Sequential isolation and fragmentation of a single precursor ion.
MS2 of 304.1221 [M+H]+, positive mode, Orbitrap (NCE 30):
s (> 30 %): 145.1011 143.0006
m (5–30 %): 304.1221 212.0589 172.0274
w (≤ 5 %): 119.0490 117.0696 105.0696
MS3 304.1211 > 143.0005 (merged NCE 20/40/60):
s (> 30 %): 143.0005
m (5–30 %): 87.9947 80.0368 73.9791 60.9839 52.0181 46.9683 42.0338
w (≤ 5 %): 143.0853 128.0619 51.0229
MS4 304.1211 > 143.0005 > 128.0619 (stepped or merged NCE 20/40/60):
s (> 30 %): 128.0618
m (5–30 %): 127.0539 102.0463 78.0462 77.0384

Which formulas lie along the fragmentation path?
C16H19ClN3O+ -(C11H15N)-> C5H4ClN2O+
{"formula": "C16H18ClN3O", "name": "4-CHLORO-1-METHYL-5-[2-(2-METHYLPHENYL)PYRROLIDINE-1-CARBONYL]-1H-PYRAZOLE", "smiles": "Cc1ccccc1C1CCCN1C(=O)c1c(Cl)cnn1C"}
